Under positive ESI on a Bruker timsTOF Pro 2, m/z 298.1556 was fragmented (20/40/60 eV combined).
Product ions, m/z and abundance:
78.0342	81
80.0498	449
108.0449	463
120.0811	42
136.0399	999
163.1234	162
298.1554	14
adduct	[M+H]+
neutral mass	297.1477
precursor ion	C17H20N3O2+
fragments	163.1234 C10H15N2+, 136.0399 C7H6NO2+, 120.0811 C8H10N+, 108.0449 C6H6NO+, 80.0498 C5H6N+, 78.0342 C5H4N+
formula	C17H19N3O2
rdbe	10
groups	amide, aniline nitrogen, benzene ring, pyridine, piperazine
smiles	O=C(Cn1ccccc1=O)N1CCN(c2ccccc2)CC1
